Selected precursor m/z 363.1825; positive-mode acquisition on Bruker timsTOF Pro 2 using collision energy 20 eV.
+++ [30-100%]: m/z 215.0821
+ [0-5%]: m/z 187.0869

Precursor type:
[M+H]+
Identify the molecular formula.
C21H22N4O2
Moieties:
amide, methoxy, aniline nitrogen, benzene ring, pyrazole
Canonical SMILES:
COc1ccccc1-c1nn(C)cc1C(=O)N1CCN(C)c2ccccc21
